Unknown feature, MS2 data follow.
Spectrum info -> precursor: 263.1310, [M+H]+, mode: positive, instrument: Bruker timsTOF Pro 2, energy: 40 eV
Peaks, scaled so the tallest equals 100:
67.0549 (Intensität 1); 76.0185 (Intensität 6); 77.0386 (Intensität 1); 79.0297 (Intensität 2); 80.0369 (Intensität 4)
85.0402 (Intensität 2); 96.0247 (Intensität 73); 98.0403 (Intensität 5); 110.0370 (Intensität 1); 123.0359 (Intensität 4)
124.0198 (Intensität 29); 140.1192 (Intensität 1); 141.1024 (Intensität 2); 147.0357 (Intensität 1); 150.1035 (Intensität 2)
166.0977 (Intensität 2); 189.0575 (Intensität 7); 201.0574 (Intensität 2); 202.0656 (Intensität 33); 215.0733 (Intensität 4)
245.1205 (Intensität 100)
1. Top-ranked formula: C13H15FN4O
2. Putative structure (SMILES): CCCCc1cc(NC(=O)c2cncc(F)c2)[nH]n1
